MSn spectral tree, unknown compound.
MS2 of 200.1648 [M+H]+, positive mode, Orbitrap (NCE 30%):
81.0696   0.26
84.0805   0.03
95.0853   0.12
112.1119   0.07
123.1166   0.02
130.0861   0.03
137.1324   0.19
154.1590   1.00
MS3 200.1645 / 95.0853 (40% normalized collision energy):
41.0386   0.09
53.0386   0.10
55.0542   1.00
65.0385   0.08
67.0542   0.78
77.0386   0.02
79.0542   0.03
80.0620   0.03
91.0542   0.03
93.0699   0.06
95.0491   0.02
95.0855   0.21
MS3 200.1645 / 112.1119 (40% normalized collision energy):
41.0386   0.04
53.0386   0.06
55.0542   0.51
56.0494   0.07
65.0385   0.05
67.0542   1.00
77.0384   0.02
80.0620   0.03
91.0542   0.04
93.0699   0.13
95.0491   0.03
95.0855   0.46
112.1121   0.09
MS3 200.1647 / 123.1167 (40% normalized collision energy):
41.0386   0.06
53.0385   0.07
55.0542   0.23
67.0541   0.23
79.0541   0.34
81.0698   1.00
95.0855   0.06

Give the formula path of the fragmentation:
C11H22NO2+, minus C4H11NO2 gives C7H11+
C11H22NO2+, minus C4H8O2 gives C7H14N+
C11H22NO2+, minus C2H7NO2 gives C9H15+
Question: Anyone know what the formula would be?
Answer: C11H21NO2
Question: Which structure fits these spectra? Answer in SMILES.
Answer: CC1CCC(C(C)C)C(N)(C(=O)O)C1
Question: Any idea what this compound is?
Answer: 1-amino-5-methyl-2-(propan-2-yl)cyclohexane-1-carboxylic acid
